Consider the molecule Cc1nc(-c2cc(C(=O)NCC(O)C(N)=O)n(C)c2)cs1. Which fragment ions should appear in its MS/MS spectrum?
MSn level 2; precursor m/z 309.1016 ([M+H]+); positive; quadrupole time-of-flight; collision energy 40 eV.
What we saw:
s, 30-100%: 205.0442 / 179.0647
m, 5-30%: 136.0223 / 177.0490 / 138.0380 / 190.0203 / 94.0656
w, 0-5%: 178.0466
CCS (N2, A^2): 168.0
